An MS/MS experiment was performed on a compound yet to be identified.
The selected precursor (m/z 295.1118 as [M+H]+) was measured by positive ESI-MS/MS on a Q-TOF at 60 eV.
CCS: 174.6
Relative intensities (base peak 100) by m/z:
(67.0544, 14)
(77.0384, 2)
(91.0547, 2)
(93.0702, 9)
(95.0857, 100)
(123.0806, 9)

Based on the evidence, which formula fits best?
C14H18N2O3S
SMILES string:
NS(=O)(=O)c1cccc(NC(=O)C23CCC(CC2)C3)c1
